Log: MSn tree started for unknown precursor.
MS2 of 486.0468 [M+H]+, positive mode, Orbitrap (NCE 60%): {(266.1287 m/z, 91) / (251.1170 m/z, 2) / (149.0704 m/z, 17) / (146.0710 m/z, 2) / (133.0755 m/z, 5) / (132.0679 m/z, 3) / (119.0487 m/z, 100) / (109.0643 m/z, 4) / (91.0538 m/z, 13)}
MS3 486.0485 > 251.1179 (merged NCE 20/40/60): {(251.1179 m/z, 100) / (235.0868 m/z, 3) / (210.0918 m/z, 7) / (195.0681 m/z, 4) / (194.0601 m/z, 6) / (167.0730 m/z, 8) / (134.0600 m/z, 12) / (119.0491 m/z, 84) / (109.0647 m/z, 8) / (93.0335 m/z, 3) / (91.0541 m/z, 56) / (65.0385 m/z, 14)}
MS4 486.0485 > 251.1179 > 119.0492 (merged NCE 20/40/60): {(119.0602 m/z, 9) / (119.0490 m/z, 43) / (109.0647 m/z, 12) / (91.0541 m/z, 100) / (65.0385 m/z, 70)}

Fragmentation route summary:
C22H21BrN3O3S+ -(C6H6BrNO2S)-> C16H15N2O+ -(C8H8N2)-> C8H7O+
What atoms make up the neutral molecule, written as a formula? C22H20BrN3O3S. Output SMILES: CC(=NNS(=O)(=O)c1ccc(Br)cc1)c1ccc(NC(=O)c2ccccc2C)cc1.
